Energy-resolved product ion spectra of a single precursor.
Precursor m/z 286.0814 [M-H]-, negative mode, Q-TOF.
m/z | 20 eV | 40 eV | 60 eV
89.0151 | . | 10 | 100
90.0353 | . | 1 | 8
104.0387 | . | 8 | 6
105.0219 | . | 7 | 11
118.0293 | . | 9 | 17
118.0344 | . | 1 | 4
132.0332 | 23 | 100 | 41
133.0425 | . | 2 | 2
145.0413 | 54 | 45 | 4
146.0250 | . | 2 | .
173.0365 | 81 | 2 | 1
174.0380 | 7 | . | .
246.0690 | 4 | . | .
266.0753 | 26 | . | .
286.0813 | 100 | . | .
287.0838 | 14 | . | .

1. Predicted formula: C12H12F3N3O2
2. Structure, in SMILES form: Cc1ccn(CC(=O)N(C)CC(F)(F)F)c(=O)c1C#N
